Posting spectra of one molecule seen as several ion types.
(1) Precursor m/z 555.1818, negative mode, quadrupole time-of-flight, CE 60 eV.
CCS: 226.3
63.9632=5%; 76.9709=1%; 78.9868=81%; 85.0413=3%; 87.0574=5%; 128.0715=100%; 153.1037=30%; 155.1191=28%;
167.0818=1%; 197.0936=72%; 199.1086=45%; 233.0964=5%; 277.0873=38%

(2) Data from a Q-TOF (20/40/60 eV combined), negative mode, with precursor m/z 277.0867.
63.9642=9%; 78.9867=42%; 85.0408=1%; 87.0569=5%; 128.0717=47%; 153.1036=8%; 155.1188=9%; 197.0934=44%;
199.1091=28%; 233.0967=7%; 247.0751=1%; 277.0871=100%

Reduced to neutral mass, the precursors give 278.0945 from 555.1818 as [2M-H]-, 278.0940 from 277.0867 as [M-H]-.
1. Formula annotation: C10H18N2O5S
2. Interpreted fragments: from the [M-H]- precursor, 199.1091 C9H15N2O3-, 197.0934 C9H13N2O3-, 155.1188 C8H15N2O-, 128.0717 C6H10NO2-, 78.9867 CH3O2S-
3. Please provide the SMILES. CN(CC(=O)N1CCC(C)(C(=O)O)C1)S(C)(=O)=O
4. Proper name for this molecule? 3-methyl-1-[2-(N-methylmethanesulfonamido)acetyl]pyrrolidine-3-carboxylic acid
